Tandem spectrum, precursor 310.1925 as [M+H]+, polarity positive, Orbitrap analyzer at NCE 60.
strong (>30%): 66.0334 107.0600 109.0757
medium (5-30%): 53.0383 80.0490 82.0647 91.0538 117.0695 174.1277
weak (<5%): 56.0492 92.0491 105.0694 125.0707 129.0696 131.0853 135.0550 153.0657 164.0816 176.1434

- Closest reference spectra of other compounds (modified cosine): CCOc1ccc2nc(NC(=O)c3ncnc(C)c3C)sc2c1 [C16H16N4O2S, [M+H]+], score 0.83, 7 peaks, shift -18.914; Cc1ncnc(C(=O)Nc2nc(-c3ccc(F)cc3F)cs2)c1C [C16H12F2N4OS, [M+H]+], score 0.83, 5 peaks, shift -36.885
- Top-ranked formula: C19H23N3O
- Functional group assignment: amide, benzene ring, piperidine, pyrimidine
- Resolved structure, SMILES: Cc1ncnc(C(=O)N2CCC(Cc3ccccc3)CC2)c1C
